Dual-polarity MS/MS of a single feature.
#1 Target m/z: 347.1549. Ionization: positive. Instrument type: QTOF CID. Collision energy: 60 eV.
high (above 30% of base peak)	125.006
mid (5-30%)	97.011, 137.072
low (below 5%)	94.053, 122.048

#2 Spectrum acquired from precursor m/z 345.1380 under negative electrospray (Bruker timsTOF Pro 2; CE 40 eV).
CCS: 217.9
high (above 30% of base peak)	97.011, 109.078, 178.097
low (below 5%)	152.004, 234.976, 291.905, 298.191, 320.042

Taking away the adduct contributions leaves 346.1476 from 347.1549 as [M+H]+; 346.1453 from 345.1380 as [M-H]-.
FORMULA: C17H22N4O2S
FRAGMENTS: from the [M-H]- precursor, 178.097 C9H12N3O-, 109.078 C6H9N2-, 97.011 C5H5S-
SMILES: Cc1ccc(C(=O)N2CCN(C(=O)c3cc(C(C)C)[nH]n3)CC2)s1
